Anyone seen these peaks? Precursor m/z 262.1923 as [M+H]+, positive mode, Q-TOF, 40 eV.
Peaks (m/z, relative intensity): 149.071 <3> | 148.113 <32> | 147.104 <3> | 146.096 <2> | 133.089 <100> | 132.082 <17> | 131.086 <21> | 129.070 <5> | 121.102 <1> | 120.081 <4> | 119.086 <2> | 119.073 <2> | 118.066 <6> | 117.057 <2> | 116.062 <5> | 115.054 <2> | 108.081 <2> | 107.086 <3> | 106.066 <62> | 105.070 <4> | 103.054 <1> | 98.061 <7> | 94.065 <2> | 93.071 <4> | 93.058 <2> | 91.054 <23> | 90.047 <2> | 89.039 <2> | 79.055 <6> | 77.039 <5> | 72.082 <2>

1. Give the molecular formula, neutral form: C15H23N3O
2. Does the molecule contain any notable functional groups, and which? aniline nitrogen; urea; benzene ring
3. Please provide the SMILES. C=CCN(C)C(=O)NCc1cccc(NC(C)C)c1
